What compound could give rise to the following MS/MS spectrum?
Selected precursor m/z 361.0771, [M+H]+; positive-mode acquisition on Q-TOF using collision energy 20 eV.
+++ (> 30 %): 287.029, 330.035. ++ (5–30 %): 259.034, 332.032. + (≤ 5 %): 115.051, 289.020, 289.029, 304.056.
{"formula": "C16H13FN4O3S", "smiles": "CNC(=O)NC(=O)COc1ncnc2scc(-c3ccc(F)cc3)c12"}
